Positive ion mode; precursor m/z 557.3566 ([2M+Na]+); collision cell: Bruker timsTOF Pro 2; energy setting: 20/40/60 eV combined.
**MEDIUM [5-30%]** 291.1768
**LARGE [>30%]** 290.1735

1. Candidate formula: C15H25NO3
